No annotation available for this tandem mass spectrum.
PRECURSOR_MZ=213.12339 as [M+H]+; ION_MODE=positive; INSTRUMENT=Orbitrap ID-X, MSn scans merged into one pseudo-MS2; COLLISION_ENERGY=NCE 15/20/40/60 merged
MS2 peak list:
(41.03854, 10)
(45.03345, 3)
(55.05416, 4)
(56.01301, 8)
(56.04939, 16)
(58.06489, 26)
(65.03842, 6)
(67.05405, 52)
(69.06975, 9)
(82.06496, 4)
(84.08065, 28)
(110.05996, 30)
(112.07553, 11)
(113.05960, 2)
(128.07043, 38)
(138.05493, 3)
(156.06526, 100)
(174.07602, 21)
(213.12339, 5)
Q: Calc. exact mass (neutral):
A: 212.1161
Q: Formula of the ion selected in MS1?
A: C10H17N2O3+
Q: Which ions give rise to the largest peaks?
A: 156.06526 C7H10NO3+, 128.07043 C6H10NO2+, 110.05996 C6H8NO+, 84.08065 C5H10N+, 67.05405 C5H7+
Q: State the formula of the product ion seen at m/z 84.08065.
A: C5H10N+
Q: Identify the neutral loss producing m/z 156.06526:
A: C3H7N
Q: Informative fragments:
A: 84.08065 = tetrahydropyridinium (piperidine type)
Q: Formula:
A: C10H16N2O3
Q: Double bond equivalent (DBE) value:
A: 4
Q: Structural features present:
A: carboxylic acid; urea; piperidine
Q: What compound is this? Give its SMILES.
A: C(=O)(O)C1CCN(C(=O)NC2CC2)CC1
